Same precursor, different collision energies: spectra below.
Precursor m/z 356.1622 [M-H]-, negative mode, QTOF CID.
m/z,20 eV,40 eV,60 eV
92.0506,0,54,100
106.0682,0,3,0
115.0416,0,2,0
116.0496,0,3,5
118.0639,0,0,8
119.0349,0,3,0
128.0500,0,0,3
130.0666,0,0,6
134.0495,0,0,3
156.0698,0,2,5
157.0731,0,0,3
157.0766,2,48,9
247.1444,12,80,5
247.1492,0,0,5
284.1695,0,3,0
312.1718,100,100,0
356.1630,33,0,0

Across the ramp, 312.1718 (C18H22N3O2-) is the base peak at the low end and 92.0506 (C6H6N-) at the high end.
{"fragments": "312.1718 C18H22N3O2-; 92.0506 C6H6N-", "formula": "C19H23N3O4", "smiles": "Cc1c(C(=O)O)cnn1-c1ccc(C(=O)NC(C)C2CCOCC2)cc1"}
